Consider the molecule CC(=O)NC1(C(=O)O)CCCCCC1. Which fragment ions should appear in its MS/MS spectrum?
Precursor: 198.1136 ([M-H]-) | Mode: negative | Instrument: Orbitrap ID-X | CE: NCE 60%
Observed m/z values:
41.0029 43.1
41.9982 64.9
58.0294 100.0
156.1023 83.2
